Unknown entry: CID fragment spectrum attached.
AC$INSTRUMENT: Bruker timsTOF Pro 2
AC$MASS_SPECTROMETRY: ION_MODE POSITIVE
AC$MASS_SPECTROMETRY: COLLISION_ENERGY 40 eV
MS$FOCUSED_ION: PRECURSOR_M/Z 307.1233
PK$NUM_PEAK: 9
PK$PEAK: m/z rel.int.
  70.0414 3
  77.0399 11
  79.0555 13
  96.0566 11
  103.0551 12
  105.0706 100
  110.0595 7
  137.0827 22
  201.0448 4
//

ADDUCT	[M+H]+
NEUTRAL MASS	306.1150
FRAGMENTS	137.0827 C6H9N4+; 105.0706 C8H9+; 103.0551 C8H7+; 96.0566 C4H6N3+; 77.0399 C6H5+
FORMULA	C14H18N4O2S
GROUPS	sulfonamide; benzene ring; pyrrolidine
SMILES	c1(C)cc(C)ccc1S(=O)(=O)N1CCC(c2nnc[nH]2)C1
